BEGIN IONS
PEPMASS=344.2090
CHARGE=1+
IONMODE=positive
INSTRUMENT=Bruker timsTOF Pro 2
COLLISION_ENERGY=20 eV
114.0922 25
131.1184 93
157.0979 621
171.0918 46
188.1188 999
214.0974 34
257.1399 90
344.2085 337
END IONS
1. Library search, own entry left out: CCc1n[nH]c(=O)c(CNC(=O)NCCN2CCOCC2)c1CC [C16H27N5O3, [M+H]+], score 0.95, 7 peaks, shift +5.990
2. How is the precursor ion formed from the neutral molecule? [M+H]+
3. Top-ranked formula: C18H25N5O2
4. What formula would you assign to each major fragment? 257.1399 C14H17N4O+; 188.1188 C11H14N3+; 171.0918 C11H11N2+; 157.0979 C7H13N2O2+; 131.1184 C6H15N2O+
5. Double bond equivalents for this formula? 9
6. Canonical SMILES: O=C(NCCc1ccn(-c2ccccc2)n1)NCCN1CCOCC1
7. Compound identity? 1-[2-(morpholin-4-yl)ethyl]-3-[2-(1-phenyl-1H-pyrazol-3-yl)ethyl]urea
